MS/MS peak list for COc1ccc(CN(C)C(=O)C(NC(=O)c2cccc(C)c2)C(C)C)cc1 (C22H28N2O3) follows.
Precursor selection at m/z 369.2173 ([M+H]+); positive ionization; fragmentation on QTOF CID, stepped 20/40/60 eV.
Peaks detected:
mass|relative abundance|Annotation
77.038|3|C6H5+
91.054|7|C7H7+
119.050|14|C8H7O+
121.065|100|C8H9O+
152.108|3|C9H14NO+
190.123|5|C12H16NO+
218.118|2|C13H16NO2+
CCS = 187.5
